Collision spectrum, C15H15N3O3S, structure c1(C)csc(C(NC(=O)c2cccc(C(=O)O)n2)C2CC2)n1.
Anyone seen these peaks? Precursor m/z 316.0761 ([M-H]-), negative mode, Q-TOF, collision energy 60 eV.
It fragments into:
**abundant (above 30% of base peak)** 78.0355 [C5H4N-] / 98.0075 [C4H4NS-]
**less abundant (5-30%)** 70.9968
**low abundance (below 5%)** 105.0216 [C6H3NO-] / 110.0063 [C5H4NS-] / 119.0241 [C6H3N2O-] / 149.0167 [C7H5N2S-]
CCS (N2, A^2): 184.7
